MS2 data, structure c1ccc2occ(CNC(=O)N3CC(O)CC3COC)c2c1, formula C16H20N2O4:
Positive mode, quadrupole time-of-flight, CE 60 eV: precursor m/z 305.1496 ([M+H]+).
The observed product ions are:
Ion at 131.050, int. 100 (C9H7O+); Ion at 103.055, int. 69 (C8H7+); Ion at 102.048, int. 5 (C8H6+); Ion at 100.076, int. 15 (C5H10NO+); Ion at 98.061, int. 4 (C5H8NO+); Ion at 83.049, int. 2 (C5H7O+); Ion at 82.066, int. 35 (C5H8N+); Ion at 82.030, int. 7 (C4H4NO+); Ion at 80.050, int. 17 (C5H6N+); Ion at 77.039, int. 44 (C6H5+); Ion at 71.050, int. 3 (C4H7O+); Ion at 67.042, int. 6 (C4H5N+)
